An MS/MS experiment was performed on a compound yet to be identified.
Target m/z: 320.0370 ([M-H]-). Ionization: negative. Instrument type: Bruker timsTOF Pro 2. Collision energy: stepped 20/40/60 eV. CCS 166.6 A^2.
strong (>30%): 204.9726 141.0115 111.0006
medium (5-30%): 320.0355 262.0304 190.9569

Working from [M-H]-: M = 320.0370 + 1.0073 = 321.0443 Da.
Taking C12H16ClNO5S from the 83 candidates at 10 ppm (+1.6 ppm error, RDBE 5).
Product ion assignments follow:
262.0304 C10H13ClNO3S-, loss of C2H2O2
204.9726 C7H6ClO3S-, loss of C5H9NO2
190.9569 C6H4ClO3S-, loss of C6H11NO2
141.0115 C7H6ClO-, loss of C5H9NO4S
111.0006 C6H4Cl-, loss of C6H11NO5S
Proposed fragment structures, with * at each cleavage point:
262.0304 *N(CCC)S(=O)(=O)c1cc(Cl)ccc1OC
204.9726 *S(=O)(=O)c1cc(Cl)ccc1OC
190.9569 *Oc1ccc(Cl)cc1S(*)(=O)=O
141.0115 *c1cc(Cl)ccc1OC
What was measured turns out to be CCCN(CC(=O)O)S(=O)(=O)c1cc(Cl)ccc1OC, i.e. C12H16ClNO5S.
